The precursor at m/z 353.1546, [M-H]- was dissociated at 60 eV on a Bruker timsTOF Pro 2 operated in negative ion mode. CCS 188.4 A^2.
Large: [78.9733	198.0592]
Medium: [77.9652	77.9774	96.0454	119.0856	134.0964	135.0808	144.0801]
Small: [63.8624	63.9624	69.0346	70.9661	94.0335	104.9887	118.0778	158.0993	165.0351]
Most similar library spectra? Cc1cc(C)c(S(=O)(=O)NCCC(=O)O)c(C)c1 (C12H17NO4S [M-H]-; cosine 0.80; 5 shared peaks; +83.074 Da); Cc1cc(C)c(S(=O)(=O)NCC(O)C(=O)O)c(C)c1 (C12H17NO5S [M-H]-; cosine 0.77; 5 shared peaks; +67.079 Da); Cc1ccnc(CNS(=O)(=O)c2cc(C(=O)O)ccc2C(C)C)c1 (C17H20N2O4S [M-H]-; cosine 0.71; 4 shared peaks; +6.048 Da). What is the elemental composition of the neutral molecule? C17H26N2O4S. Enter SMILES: C1C(NC(=O)CCNS(=O)(=O)c2c(C)cc(C)cc2C)C1OCC.
